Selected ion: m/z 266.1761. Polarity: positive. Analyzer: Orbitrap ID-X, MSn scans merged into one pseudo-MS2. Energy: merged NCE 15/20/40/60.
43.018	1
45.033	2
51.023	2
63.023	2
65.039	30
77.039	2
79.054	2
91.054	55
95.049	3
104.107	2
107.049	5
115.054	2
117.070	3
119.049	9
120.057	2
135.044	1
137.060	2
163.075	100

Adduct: [M+H]+
Neutral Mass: 265.1678
Formula: C15H23NO3
Precursor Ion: C15H24NO3+
Fragments: 163.075 C10H11O2+; 119.049 C8H7O+; 107.049 C7H7O+; 91.054 C7H7+; 65.039 C5H5+
Smiles: CC(NCC(O)C(C)C)c1ccc2c(c1)OCCO2
